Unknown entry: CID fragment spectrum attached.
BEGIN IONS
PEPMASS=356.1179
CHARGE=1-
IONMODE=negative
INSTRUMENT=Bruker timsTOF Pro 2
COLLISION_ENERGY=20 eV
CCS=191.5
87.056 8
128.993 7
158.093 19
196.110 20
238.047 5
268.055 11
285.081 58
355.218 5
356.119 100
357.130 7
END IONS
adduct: [M-H]-
precursor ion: C16H20ClFN3O3-
fragments: 285.081 C13H15ClFN2O2-, 268.055 C13H12ClFNO2-, 158.093 C6H12N3O2-, 128.993 C6H3ClF-, 87.056 C3H7N2O-
formula: C16H21ClFN3O3
groups: amide, imide, secondary amine, urea, benzene ring, aryl fluoride, aryl chloride
name: rac-1-(2-{[(2R,3S)-2-(4-chloro-3-fluorophenyl)oxolan-3-yl]amino}propanoyl)-3-ethylurea
smiles: CCNC(=O)NC(=O)C(C)NC1CCOC1c1ccc(Cl)c(F)c1
